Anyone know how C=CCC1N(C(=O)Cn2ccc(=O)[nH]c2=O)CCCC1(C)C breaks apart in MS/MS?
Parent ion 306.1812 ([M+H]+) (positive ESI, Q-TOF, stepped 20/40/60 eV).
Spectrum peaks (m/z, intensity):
above 30% of base peak | 112.112 [C7H14N+], 82.029 [C4H4NO+], 306.182 [C16H24N3O3+], 125.035 [C5H5N2O2+]
5-30% | 153.030 [C6H5N2O3+], 154.160 [C10H20N+], 95.086 [C7H11+], 137.133 [C10H17+]
Collision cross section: 170.2
